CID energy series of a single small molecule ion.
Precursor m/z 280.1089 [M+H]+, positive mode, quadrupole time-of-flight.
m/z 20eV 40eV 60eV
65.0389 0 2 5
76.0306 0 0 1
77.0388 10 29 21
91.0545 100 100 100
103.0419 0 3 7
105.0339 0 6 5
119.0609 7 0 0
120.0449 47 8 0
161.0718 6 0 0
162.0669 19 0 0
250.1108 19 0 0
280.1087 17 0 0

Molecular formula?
C16H13N3O2
Deduced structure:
O=C(Cc1ccccc1)Nc1nonc1-c1ccccc1
